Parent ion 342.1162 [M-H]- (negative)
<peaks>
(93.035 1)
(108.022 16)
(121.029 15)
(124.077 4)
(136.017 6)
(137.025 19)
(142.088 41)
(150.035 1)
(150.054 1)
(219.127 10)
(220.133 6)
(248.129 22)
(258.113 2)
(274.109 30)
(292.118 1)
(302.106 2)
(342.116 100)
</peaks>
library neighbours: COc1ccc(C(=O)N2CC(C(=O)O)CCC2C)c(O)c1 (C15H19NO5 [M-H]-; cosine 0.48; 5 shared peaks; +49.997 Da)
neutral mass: 343.1231
candidate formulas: C16H19F2NO5 (+1.0 ppm), C11H17N7O6 (-1.6 ppm), C11H20ClF2N5O3 (+3.5 ppm), C11H19F6NO4 (+4.8 ppm), C14H19ClFN5O2 (+6.8 ppm); 64 CHNOPSFCl formulas within 10 ppm
formula: C16H19F2NO5
precursor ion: C16H18F2NO5-
fragments: 274.109 C15H16NO4-, 248.129 C14H18NO3-, 142.088 C7H12NO2-
smiles: CC1CC(C(=O)O)CN(Cc2cc3c(cc2OC(F)F)OCO3)C1
instrument: Bruker timsTOF Pro 2
collision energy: 20/40/60 eV combined
ccs: 179.8
